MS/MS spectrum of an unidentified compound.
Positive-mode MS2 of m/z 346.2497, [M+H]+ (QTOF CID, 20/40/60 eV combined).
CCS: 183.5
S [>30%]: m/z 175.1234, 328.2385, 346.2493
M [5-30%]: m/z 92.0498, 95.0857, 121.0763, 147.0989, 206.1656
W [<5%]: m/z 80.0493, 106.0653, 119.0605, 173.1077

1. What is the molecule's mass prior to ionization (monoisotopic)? 345.2416
2. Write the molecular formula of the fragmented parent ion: C20H32N3O2+
3. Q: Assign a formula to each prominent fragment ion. 328.2385 C20H30N3O+; 206.1656 C12H20N3+; 175.1234 C11H15N2+; 121.0763 C7H9N2+; 92.0498 C6H6N+
4. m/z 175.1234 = C11H15N2+
5. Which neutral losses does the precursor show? H2O (water) to 328.2385
6. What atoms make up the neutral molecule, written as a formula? C20H31N3O2
7. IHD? 7
8. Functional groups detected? amide, alcohol, tertiary amine, pyridine, piperidine
9. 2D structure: CN(C(=O)CC1(O)CCCCC1)C1CCN(Cc2ccncc2)CC1
